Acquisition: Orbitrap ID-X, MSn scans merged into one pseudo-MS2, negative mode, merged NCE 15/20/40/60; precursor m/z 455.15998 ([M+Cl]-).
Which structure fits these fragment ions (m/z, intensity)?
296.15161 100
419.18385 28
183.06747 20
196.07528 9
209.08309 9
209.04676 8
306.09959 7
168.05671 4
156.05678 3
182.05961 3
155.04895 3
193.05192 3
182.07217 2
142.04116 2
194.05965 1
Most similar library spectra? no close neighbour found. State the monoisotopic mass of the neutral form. 420.1910. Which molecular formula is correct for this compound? C22H24N6O3. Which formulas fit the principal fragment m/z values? 419.18385 C22H23N6O3-, 306.09959 C16H12N5O2-, 296.15161 C16H18N5O-, 209.08309 C12H9N4-, 209.04676 C11H5N4O-, 183.06747 C10H7N4-, 168.05671 C10H6N3-. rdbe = 14. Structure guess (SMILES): Nc1c(C(=O)NCc2ccco2)c2nc3ccccc3nc2n1CCN1CCOCC1.
